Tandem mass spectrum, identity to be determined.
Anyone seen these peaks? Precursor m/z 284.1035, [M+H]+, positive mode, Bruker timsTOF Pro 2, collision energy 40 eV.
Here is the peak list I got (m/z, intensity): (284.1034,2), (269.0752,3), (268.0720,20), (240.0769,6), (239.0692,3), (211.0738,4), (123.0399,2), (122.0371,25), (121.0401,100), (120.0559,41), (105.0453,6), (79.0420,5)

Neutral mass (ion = [M+H]+): 284.1035 - 1.0073 = 283.0962 Da.
10 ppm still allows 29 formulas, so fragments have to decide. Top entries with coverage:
C15H13N3O3 +1.9 ppm, 98%
C12H14FN3O4 -2.2 ppm, 99%
C9H14N7O2P +5.5 ppm, 98%
C8H10FN9O2 +7.3 ppm, 98%
Tied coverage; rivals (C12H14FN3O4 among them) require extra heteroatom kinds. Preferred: C15H13N3O3, +1.9 ppm, RDBE 11.
Sub-formulas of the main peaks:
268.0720 C14H10N3O3+, loss of CH4
240.0769 C13H10N3O2+, loss of C2H4O
120.0559 C6H6N3+, loss of C9H8O3
79.0420 C5H5N+, loss of C10H9N2O3
Fragment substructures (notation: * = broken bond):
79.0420 *c1ccncc1
On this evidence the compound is 4-[5-(3,4-dimethoxyphenyl)-1,2,4-oxadiazol-3-yl]pyridine (C15H13N3O3), SMILES c1(-c2ccncc2)noc(-c2ccc(OC)c(OC)c2)n1.
